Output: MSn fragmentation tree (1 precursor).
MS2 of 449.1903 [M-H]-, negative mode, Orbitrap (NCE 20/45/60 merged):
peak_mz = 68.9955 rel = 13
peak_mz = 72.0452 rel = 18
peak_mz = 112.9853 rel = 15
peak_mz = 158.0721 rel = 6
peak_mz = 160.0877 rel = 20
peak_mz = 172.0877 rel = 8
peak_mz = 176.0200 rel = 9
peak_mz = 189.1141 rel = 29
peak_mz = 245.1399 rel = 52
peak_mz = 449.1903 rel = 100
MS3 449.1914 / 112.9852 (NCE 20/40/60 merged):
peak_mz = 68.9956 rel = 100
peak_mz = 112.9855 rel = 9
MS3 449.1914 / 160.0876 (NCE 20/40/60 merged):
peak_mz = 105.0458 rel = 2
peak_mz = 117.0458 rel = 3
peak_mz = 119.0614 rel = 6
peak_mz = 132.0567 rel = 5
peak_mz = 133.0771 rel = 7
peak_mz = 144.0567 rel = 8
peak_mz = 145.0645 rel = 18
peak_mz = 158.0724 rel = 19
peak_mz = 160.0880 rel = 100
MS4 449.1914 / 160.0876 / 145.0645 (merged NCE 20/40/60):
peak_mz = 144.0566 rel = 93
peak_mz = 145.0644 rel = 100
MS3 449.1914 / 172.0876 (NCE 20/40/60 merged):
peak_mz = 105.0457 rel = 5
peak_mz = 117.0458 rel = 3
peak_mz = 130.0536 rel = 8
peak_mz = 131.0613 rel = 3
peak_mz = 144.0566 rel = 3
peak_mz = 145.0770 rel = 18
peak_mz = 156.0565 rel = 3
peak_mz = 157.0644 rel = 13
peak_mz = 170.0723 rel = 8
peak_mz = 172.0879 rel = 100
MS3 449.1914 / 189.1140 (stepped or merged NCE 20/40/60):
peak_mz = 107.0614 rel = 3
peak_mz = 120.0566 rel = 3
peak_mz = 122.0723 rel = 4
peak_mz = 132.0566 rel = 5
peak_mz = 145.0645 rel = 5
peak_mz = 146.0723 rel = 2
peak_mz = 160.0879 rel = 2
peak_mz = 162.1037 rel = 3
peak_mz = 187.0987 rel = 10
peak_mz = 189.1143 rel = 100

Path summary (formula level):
C21H24F3N6O2-, minus C12H14F3N3O2 gives C9H10N3-, minus CH3 gives C8H7N3-
C21H24F3N6O2-, minus C11H14F3N3O2 gives C10H10N3-
C21H24F3N6O2-, minus C11H11F3N2O2 gives C10H13N4-
- What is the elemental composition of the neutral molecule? C21H25F3N6O2
- Compound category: Pyridopyrimidines
- Structure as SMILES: CCC(=O)N1CCC(Nc2ncnc3c2CN(c2cnc(OC)c(C(F)(F)F)c2)CC3)C1
- Give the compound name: Leniolisib
